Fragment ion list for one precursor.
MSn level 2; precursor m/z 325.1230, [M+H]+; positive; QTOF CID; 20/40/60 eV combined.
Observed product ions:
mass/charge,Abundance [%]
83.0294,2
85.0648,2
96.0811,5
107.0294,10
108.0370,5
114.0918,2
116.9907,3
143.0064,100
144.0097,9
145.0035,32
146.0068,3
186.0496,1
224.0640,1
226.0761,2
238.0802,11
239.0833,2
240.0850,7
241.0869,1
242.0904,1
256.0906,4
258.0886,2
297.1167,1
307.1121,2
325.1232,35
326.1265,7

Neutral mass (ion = [M+H]+): 325.1230 - 1.0073 = 324.1157 Da.
Elemental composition C15H18ClFN4O (+1.3 ppm, RDBE 8), picked from 58 formulas within 10 ppm.
Product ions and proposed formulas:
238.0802 C13H14ClFN+, loss of C2H5N3O
143.0064 C7H5ClF+, loss of C8H14N4O
108.0370 C7H5F+, loss of C8H14ClN4O
107.0294 C7H4F+, loss of C8H15ClN4O
96.0811 C6H10N+, loss of C9H9ClFN3O
Fragment-to-structure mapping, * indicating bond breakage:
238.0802 *CC1(*)CCCN(Cc2ccc(Cl)c(F)c2)C1
143.0064 *Cc1ccc(Cl)c(F)c1
108.0370 *Cc1ccc(*)c(F)c1
107.0294 *Cc1ccc(*)c(F)c1
Confirmed: OC1(Cn2ccnn2)CCCN(Cc2ccc(Cl)c(F)c2)C1 (C15H18ClFN4O).
